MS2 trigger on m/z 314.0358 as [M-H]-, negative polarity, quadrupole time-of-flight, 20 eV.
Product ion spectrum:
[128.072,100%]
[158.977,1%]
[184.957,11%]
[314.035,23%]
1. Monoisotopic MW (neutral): 315.0429
2. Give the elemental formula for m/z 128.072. C6H10NO2-
3. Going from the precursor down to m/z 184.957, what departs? C6H11NO2
4. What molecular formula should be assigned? C14H15Cl2NO3
5. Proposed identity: 1-[2-(3,4-dichlorophenyl)acetyl]-3-methylpyrrolidine-3-carboxylic acid
6. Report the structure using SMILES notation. CC1(C(=O)O)CCN(C(=O)Cc2ccc(Cl)c(Cl)c2)C1
